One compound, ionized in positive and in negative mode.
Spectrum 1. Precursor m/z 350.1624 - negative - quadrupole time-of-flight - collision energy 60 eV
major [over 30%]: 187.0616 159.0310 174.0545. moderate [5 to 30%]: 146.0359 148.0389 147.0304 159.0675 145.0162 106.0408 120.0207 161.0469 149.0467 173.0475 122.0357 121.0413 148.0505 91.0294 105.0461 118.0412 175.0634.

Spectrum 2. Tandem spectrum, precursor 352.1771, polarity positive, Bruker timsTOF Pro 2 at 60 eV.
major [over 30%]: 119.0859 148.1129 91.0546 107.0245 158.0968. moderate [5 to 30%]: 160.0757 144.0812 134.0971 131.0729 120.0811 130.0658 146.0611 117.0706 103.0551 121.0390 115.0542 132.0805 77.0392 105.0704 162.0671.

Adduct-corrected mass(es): 351.1697 from 350.1624 as [M-H]-; 351.1698 from 352.1771 as [M+H]+.
1. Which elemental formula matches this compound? C19H21N5O2
2. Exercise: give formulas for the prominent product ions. from the [M+H]+ precursor, 160.0757 C10H10NO+, 158.0968 C11H12N+, 148.1129 C10H14N+, 144.0812 C10H10N+, 119.0859 C9H11+
3. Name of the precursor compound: 3-({3-methyl-[1,2]oxazolo[5,4-d]pyrimidin-4-yl}amino)-1-(2,4,6-trimethylphenyl)pyrrolidin-2-one
4. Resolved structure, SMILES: Cc1cc(C)c(N2CCC(Nc3ncnc4onc(C)c34)C2=O)c(C)c1
